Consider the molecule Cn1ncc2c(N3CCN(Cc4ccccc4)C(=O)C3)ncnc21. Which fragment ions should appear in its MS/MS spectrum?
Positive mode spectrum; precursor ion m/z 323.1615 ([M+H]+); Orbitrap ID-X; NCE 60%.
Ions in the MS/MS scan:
91.054: 1000, 176.093: 84, 156.102: 73, 148.039: 70, 55.018: 65, 162.077: 60, 59.049: 54, 65.038: 29, 95.049: 22
